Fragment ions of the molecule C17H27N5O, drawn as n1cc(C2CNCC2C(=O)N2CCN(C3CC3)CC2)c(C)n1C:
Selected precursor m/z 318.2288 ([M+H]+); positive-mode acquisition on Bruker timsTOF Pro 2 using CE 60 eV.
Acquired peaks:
m/z        相対強度
150.104    130
138.103    173
135.093    121
123.092    320
121.077    190
109.076    1000
96.081     64
94.065     134
